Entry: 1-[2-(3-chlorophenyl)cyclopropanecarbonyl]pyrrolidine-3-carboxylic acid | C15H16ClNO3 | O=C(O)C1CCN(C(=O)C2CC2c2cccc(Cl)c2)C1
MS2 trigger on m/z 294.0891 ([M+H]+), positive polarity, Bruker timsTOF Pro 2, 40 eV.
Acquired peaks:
DOMINANT [over 30%]: 144.0574 | INTERMEDIATE [5 to 30%]: 98.0602 / 115.0546 / 116.0641 / 143.0491 / 161.0157 | MINOR [up to 5%]: 70.0653 / 151.0317 / 179.0260
Collision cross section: 169.8
